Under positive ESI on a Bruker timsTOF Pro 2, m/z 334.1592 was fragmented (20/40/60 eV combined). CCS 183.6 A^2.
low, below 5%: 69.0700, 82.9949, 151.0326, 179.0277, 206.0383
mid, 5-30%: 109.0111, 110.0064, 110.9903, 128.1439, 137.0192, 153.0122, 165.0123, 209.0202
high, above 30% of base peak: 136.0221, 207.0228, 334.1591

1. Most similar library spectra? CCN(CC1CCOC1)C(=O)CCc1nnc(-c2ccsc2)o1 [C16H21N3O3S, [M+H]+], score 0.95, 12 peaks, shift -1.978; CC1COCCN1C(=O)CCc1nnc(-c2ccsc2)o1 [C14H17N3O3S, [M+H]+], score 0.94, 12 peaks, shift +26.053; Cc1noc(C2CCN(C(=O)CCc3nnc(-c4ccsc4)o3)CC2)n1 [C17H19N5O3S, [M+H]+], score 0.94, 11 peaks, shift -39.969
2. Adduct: [M+H]+
3. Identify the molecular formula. C17H23N3O2S
4. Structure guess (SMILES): CC(C)C1CCCCN1C(=O)CCc1nnc(-c2ccsc2)o1
